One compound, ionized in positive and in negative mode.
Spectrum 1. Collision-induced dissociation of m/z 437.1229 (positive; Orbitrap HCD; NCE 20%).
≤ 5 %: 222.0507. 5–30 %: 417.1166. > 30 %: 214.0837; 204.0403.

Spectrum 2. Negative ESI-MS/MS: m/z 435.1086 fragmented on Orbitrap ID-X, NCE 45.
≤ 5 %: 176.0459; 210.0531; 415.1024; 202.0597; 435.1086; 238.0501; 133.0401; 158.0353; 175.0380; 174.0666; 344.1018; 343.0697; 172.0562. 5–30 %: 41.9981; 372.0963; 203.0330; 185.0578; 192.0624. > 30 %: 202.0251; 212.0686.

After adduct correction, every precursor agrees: 436.1156 from 437.1229 as [M+H]+; 436.1159 from 435.1086 as [M-H]-.
{"formula": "C20H16F4N4O3", "fragments": "from the [M+H]+ precursor, 417.1166 C20H16F3N4O3+; 214.0837 C11H11F3N+; 204.0403 C9H6N3O3+", "smiles": "Cc1cc(C(=O)N2CCC(F)(c3cccc(C(F)(F)F)c3)C2)nc2[nH]c(=O)[nH]c(=O)c12"}
